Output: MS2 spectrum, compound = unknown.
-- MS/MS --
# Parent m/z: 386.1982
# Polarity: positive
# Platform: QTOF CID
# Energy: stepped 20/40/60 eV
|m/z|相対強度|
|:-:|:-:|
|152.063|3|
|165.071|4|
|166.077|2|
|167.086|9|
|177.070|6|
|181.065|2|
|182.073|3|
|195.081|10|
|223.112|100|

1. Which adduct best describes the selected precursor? [M+H]+
2. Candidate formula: C23H23N5O
3. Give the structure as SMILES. CCn1cnc2c(NC(c3ccccc3)c3ccc4c(c3)CCCO4)ncnc21
